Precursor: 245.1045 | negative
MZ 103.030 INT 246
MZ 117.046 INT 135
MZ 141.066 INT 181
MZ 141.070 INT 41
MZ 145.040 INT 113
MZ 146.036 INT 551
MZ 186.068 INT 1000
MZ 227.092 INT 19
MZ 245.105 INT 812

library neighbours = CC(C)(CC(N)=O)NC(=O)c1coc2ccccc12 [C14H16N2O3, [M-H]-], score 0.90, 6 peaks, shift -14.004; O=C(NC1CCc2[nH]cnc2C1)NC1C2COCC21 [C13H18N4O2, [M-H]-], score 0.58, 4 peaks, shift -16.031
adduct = [M-H]-
neutral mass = 246.1117
formula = C12H14N4O2
fragments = 186.068 C10H8N3O-; 146.036 C7H4N3O-; 103.030 C6H3N2-
smiles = C(C(N)=O)C(C)(C)NC(=O)c1ccc(C#N)cn1
name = 3-[(5-cyanopyridin-2-yl)formamido]-3-methylbutanamide
instrument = Bruker timsTOF Pro 2
collision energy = stepped 20/40/60 eV
ccs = 156.7
